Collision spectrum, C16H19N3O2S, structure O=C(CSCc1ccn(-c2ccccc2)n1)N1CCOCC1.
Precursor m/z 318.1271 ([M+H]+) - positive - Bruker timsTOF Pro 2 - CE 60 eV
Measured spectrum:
strong (>30%): 77.0388 103.0545 116.0500 117.0576 130.0656 157.0768
medium (5-30%): 89.0385 90.0463 104.0513 128.0524 155.0608 156.0685
Ion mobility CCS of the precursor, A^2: 172.4
